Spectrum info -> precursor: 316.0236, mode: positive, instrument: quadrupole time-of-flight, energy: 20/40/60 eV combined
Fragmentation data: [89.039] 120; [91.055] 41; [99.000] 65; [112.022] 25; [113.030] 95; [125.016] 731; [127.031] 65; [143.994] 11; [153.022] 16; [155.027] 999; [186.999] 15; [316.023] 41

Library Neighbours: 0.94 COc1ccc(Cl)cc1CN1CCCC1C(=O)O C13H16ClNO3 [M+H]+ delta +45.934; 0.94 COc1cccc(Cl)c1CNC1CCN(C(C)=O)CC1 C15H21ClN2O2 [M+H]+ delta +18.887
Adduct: [M+H]+
Neutral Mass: 315.0154
Formula: C13H14ClNO2S2
Fragments: 155.027 C8H8ClO+; 125.016 C7H6Cl+; 113.030 C5H7NS+; 99.000 C5H4Cl+; 89.039 C7H5+
Groups: methoxy, benzene ring, thiazole, aryl chloride
Name: 4-{[(5-chloro-2-methoxyphenyl)methanesulfinyl]methyl}-2-methyl-1,3-thiazole
Smiles: COc1ccc(Cl)cc1CS(=O)Cc1csc(C)n1
